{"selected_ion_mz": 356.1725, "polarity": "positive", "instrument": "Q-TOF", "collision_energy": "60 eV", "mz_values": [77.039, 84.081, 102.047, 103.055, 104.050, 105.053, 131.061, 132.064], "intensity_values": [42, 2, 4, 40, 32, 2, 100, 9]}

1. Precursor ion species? [M+H]+
2. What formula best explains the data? C18H21N5O3
3. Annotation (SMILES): O1CC(Oc2cnn(C)c2)C(N(C)C(=O)Cn2ncc3ccccc32)C1
